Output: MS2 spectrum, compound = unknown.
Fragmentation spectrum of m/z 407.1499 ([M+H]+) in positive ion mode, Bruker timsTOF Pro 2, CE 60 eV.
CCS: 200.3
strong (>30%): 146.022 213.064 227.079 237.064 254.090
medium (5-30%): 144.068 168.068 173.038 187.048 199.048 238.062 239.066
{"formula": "C20H18F4N4O", "smiles": "Cc1ccc(NC(=O)Cc2c(C)nn(-c3ccc(C(F)(F)F)cn3)c2C)c(F)c1"}
